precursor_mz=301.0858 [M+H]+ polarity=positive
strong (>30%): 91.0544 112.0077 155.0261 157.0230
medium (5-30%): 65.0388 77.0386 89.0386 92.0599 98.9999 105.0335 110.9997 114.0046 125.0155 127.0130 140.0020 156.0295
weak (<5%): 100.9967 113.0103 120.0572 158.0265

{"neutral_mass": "300.0778", "formula": "C15H13ClN4O", "fragments": "155.0261 C8H8ClO+; 125.0155 C7H6Cl+; 112.0077 C6H5Cl+; 105.0335 C7H5O+; 98.9999 C5H4Cl+; 91.0544 C7H7+; 89.0386 C7H5+; 77.0386 C6H5+", "diagnostic_ions": "125.0155 = chlorobenzyl; 91.0544 = benzyl/tropylium; 77.0386 = phenyl", "smiles": "COc1ccc(Cn2ccnc2-c2cnccn2)c(Cl)c1", "name": "2-{1-[(2-chloro-4-methoxyphenyl)methyl]-1H-imidazol-2-yl}pyrazine", "instrument": "Bruker timsTOF Pro 2", "collision_energy": "60 eV", "ccs": "164.8"}
